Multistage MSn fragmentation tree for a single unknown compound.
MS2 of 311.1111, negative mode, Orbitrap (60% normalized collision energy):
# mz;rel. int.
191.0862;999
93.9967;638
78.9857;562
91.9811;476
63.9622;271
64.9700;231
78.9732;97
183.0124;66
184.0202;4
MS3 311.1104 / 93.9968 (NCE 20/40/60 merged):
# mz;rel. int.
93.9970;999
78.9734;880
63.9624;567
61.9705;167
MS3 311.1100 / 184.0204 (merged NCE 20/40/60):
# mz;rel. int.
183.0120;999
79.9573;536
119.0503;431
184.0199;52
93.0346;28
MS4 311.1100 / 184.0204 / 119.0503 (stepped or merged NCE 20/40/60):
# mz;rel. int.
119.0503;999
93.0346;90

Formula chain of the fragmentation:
C11H23N2O4S2-, minus C10H19NO2S gives CH4NO2S-
1. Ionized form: [M-H]-
2. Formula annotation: C11H24N2O4S2
3. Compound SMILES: CCCCS(=O)(=O)N1CCCCC1CNS(C)(=O)=O
